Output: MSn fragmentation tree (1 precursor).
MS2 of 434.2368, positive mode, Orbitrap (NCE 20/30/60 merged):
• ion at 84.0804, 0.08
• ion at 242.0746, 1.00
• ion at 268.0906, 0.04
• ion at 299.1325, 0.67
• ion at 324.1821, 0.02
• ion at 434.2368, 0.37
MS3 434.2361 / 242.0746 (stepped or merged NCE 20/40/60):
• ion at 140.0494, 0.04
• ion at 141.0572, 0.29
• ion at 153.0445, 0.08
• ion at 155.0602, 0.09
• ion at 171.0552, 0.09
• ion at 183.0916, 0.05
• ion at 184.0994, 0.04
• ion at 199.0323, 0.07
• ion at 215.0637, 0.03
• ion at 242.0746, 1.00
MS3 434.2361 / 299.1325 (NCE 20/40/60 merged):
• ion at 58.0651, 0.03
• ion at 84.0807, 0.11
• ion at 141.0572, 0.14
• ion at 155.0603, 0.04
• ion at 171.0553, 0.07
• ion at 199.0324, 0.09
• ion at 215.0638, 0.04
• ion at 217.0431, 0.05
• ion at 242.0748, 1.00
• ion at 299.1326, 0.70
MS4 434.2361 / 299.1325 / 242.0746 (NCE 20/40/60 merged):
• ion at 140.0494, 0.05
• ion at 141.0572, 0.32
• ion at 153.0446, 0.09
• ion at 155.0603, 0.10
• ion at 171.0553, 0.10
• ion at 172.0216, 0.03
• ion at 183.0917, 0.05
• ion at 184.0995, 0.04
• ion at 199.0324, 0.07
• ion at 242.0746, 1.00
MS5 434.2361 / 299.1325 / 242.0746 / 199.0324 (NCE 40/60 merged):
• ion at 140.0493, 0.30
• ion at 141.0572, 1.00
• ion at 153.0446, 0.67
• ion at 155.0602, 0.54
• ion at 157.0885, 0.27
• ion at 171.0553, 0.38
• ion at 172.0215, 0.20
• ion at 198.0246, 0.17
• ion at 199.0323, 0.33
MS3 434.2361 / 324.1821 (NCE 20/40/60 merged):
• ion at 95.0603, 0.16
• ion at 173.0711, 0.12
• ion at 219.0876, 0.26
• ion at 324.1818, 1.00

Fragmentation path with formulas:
C25H32N5S+, minus C12H20N2 gives C13H12N3S+
C25H32N5S+, minus C9H13N gives C16H19N4S+, minus C3H7N gives C13H12N3S+, minus C2H5N gives C11H7N2S+
Fragmented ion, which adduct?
[M+H]+
Give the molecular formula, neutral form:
C25H31N5S
Library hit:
3-[4-METHYL-2-(4-METHYLPIPERAZIN-1-YL)QUINOLIN-6-YL]-1-[2-(3-METHYLPHENYL)ETHYL]THIOUREA
Tentative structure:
Cc1cccc(CCNC(=S)Nc2ccc3nc(N4CCN(C)CC4)cc(C)c3c2)c1
